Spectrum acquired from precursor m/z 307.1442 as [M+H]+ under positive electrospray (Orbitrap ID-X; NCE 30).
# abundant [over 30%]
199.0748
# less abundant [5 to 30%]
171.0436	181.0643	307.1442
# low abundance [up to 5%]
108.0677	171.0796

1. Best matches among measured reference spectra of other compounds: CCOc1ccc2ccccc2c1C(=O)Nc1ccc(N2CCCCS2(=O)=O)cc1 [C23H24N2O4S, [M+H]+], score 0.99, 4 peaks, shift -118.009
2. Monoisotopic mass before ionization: 306.1368
3. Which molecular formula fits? C19H18N2O2
4. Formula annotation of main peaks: 199.0748 C13H11O2+, 181.0643 C13H9O+, 171.0436 C11H7O2+
5. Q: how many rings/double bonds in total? 12
6. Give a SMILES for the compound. CCOc1ccc2ccccc2c1C(=O)NCc1cccnc1
